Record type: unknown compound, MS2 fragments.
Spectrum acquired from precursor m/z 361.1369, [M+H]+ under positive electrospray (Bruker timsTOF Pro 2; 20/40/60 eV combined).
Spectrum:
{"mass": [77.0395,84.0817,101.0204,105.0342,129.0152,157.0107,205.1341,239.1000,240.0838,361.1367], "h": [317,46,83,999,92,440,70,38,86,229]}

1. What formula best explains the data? C19H18F2N2O3
2. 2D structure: O=C(NC1CCN(C(=O)c2cc(F)c(O)c(F)c2)CC1)c1ccccc1
